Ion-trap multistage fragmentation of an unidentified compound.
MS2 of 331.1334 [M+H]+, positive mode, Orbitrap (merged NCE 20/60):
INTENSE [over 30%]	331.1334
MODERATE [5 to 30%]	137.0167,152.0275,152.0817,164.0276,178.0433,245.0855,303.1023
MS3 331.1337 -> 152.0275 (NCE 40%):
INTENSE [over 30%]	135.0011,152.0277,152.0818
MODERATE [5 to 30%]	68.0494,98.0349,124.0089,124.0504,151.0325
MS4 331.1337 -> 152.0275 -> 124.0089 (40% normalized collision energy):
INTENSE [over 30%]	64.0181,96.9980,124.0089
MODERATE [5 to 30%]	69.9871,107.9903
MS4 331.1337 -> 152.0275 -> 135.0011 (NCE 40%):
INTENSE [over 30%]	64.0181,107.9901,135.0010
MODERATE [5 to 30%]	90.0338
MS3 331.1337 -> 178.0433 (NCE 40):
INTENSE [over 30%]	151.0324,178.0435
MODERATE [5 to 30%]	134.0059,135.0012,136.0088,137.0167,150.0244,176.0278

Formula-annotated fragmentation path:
C15H19N6OS+ -(C9H13N3O)-> C6H6N3S+ -(CH2N)-> C5H4N2S+
C15H19N6OS+ -(C9H13N3O)-> C6H6N3S+ -(H3N)-> C6H3N2S+
C15H19N6OS+ -(C7H11N3O)-> C8H8N3S+
Question: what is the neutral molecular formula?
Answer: C15H18N6OS
Question: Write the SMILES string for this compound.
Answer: CCn1c(C2CCN(c3ncnc4ccsc34)CC2)n[nH]c1=O
